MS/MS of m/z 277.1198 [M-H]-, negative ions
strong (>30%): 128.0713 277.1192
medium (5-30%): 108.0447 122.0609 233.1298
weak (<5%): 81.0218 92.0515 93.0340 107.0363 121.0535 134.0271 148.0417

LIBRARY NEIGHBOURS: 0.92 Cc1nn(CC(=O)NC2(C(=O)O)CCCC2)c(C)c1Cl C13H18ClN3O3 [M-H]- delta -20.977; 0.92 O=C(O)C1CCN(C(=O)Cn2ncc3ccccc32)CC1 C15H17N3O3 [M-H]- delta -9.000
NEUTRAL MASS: 278.1267
FORMULA: C14H18N2O4
FRAGMENTS: 233.1298 C13H17N2O2-, 128.0713 C6H10NO2-, 122.0609 C7H8NO-, 108.0447 C6H6NO-
NAME: 1-[2-(3-methyl-2-oxo-1,2-dihydropyridin-1-yl)acetyl]piperidine-4-carboxylic acid
SMILES: Cc1cccn(CC(=O)N2CCC(C(=O)O)CC2)c1=O
INSTRUMENT: Bruker timsTOF Pro 2
COLLISION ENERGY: stepped 20/40/60 eV
CCS: 179.6
